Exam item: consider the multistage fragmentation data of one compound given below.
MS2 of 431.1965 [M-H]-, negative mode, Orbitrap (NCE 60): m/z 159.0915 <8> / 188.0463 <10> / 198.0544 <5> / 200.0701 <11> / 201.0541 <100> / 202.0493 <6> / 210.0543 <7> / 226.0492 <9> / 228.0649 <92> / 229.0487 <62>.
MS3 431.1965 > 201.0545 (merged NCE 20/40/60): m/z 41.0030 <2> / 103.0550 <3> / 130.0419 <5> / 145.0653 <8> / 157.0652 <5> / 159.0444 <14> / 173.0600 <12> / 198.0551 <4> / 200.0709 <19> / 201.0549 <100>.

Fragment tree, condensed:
C26H27N2O4- -(C14H18N2O)-> C12H9O3-
1. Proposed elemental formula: C26H28N2O4
2. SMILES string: Cc1cc(=O)oc2cc(OC(C)C)c(CCC(=O)NCCc3c[nH]c4ccccc34)cc12
